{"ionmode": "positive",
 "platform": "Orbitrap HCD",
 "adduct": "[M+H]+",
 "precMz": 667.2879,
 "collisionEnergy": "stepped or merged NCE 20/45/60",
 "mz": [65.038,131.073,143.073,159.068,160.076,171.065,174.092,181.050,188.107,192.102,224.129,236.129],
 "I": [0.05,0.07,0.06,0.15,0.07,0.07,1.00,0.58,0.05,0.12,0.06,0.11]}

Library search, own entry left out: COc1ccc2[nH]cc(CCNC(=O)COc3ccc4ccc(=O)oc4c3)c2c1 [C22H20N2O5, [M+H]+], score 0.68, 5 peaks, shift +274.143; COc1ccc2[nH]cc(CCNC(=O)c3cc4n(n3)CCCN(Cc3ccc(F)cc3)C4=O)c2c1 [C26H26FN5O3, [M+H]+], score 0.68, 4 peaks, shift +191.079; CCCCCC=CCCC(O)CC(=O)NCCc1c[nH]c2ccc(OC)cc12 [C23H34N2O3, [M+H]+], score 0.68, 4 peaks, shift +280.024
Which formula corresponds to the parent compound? C35H42N2O11
Which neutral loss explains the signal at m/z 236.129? C22H25NO8
What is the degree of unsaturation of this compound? 16
Structure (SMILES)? CCOC(=O)Oc1c(OC)cc(C(=O)OC2CC3CN4CCc5c([nH]c6cc(OC)ccc56)C4CC3C(C(=O)OC)C2OC)cc1OC
Assigned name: syrosingopine
